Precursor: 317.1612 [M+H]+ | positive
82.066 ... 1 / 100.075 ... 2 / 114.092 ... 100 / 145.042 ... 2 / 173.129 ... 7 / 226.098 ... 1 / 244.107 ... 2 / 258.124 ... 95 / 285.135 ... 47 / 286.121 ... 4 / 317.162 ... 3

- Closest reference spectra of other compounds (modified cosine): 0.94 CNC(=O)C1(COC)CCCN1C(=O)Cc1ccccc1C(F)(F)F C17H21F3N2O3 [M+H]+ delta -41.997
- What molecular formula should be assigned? C16H20N4O3
- Assign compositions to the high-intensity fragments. 286.121 C15H16N3O3+; 285.135 C15H17N4O2+; 258.124 C14H16N3O2+; 173.129 C8H17N2O2+; 114.092 C6H12NO+
- Molecular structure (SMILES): CNC(=O)C1(COC)CCCN1C(=O)Cc1ccc(C#N)nc1
- MS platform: Bruker timsTOF Pro 2
- CE: 20 eV
- CCS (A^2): 176.6
